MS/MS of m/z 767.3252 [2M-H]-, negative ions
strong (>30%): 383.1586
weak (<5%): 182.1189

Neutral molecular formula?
C19H23F3N2O3
Suggested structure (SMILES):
C(CC(=O)O)C1CCCN(C2CCN(c3ccc(C(F)(F)F)cc3)C2=O)C1
MS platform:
Bruker timsTOF Pro 2
Energy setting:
stepped 20/40/60 eV
Collision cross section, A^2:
261.8
